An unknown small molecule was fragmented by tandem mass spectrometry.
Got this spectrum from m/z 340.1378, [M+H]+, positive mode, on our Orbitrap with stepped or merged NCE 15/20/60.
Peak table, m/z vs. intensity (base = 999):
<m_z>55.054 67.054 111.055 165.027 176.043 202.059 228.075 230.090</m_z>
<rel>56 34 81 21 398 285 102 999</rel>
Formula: C15H16F3N5O
Smiles: Cc1cnc(OC2CCN(c3nccc(C(F)(F)F)n3)CC2)nc1
